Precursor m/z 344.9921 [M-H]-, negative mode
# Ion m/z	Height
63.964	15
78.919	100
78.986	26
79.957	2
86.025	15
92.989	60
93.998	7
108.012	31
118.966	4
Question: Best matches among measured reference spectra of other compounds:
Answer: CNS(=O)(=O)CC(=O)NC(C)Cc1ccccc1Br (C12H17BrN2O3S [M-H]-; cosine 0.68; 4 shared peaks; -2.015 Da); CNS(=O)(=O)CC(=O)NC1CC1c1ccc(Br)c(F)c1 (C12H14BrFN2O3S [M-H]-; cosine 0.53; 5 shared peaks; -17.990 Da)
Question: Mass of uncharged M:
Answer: 345.9987
Question: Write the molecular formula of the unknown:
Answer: C12H15BrN2O3S
Question: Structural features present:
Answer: amide, sulfonamide, benzene ring, aryl bromide
Question: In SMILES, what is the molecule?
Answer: C1Cc2c(Br)cccc2CN1C(=O)CS(=O)(=O)NC
Question: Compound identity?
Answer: 2-(5-bromo-1,2,3,4-tetrahydroisoquinolin-2-yl)-N-methyl-2-oxoethane-1-sulfonamide
Question: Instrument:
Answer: Bruker timsTOF Pro 2
Question: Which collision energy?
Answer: 60 eV
Question: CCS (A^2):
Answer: 169.1
